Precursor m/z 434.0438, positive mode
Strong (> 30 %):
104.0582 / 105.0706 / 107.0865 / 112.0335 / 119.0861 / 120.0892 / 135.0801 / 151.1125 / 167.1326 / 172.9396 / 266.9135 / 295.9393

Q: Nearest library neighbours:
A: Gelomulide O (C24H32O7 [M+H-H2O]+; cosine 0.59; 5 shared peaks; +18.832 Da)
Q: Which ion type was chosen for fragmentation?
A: [M+H]+
Q: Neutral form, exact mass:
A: 433.0359
Q: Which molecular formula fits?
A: C17H21BrFNO4S
Q: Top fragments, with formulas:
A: 295.9393 C8H8BrFNO3S+; 266.9135 C7H5BrFO3S+; 172.9396 C6H3BrF+; 135.0801 C9H11O+
Q: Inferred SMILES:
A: COc1cc(Br)c(F)cc1S(=O)(=O)N1CC2(CCOCC2)C1C1CC1
Q: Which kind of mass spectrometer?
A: Bruker timsTOF Pro 2
Q: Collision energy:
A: stepped 20/40/60 eV
Q: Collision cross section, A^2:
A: 206.2
